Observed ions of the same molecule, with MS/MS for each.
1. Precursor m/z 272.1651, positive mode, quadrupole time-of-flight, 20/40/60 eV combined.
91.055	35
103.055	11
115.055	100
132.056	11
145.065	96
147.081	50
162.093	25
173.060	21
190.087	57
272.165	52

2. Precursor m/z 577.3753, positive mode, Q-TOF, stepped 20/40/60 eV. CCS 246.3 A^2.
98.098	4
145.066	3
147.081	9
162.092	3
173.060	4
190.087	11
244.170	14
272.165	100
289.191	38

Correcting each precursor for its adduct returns 288.1844 from 272.1651 as [M+H-NH3]+, 288.1840 from 577.3753 as [2M+H]+.
- From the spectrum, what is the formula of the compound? C17H24N2O2
- Which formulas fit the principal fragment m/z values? from the [2M+H]+ precursor, 289.191 C17H25N2O2+, 272.165 C17H22NO2+, 244.170 C16H22NO+, 190.087 C11H12NO2+, 147.081 C10H11O+
- Structure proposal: COc1cccc2c1CCC2(N)C(=O)NC1CCCCC1
- What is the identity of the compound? 1-amino-N-cyclohexyl-4-methoxy-2,3-dihydro-1H-indene-1-carboxamide
